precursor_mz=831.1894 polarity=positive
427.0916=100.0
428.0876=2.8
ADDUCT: [2M+Na]+
FORMULA: C18H12F4N6O
INSTRUMENT: Bruker timsTOF Pro 2
COLLISION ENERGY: 20 eV
CCS: 275.2
